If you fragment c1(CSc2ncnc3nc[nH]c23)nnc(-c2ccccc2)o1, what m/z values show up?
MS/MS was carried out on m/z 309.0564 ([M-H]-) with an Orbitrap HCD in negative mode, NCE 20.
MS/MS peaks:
big peaks [30-100%]	189.011 / 309.056 [C14H9N6OS-]
mid-size peaks [5-30%]	150.000 [C5H2N4S-] / 151.008 [C5H3N4S-]
small peaks [0-5%]	176.015
